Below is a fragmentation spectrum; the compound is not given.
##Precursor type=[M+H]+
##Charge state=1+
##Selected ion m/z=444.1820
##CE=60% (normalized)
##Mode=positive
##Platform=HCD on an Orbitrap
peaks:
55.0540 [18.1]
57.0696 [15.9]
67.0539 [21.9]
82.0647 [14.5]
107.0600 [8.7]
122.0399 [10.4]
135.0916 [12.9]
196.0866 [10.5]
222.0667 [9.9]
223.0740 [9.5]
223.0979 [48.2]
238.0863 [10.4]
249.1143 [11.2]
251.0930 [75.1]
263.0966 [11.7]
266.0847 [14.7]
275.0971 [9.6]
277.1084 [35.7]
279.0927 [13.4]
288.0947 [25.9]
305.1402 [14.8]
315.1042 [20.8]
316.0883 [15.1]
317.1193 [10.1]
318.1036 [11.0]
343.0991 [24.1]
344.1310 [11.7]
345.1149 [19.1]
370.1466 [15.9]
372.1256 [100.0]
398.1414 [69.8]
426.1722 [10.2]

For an [M+H]+ ion, the uncharged species has mass 444.1820 - 1.0073 = 443.1747 Da.
My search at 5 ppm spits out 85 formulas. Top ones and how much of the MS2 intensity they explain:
C20H23ClFN9 -0.4 ppm, 91%
C17H26FN7O4S -0.9 ppm, 91%
C20H25N7O3S +1.7 ppm, 90%
C25H22FN5O2 -2.3 ppm, 100%
m/z 370.1466 is explained by C25H22FN5O2 as C22H17FN5+; no subformula of C20H23ClFN9 matches it.
Taking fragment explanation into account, C25H22FN5O2 ranks highest (-2.3 ppm; RDBE 17).
Proposed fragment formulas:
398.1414 C23H17FN5O+, loss of C2H6O
372.1256 C21H15FN5O+, loss of C4H8O
277.1084 C16H13N4O+, loss of C9H10FNO
251.0930 C14H11N4O+, loss of C11H12FNO
223.0979 C13H11N4+, loss of C12H12FNO2
This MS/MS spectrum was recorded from O=C1Cc2cc(-c3c(-c4ccc(F)cc4)nn4c(N5CCC(O)CC5)nccc34)ccc2N1, which has the formula C25H22FN5O2.
